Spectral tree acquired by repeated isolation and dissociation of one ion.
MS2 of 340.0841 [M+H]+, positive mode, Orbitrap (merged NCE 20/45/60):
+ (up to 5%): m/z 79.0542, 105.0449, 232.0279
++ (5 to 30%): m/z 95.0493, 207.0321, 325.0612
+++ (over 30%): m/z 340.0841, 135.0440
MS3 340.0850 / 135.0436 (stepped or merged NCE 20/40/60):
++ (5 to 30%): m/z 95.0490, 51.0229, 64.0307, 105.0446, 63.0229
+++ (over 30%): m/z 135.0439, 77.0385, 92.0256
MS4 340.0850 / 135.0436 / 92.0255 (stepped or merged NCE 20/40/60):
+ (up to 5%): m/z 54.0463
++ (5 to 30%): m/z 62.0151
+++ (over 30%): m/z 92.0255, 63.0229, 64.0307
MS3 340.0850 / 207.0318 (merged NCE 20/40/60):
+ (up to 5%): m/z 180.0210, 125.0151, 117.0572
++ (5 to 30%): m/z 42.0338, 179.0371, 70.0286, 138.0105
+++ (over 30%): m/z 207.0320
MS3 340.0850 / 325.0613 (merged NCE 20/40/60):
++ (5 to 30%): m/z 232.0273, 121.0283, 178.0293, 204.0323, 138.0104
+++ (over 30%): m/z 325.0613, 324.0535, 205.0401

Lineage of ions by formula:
C18H15ClN3O2+, minus C10H8ClN3 gives C8H7O2+, minus C2H3O gives C6H4O+
C18H15ClN3O2+, minus CH3 gives C17H12ClN3O2+
Formula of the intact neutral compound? C18H14ClN3O2
Resolved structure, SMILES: COc1ccccc1C(=O)Nc1cnc(-c2ccc(Cl)cc2)nc1
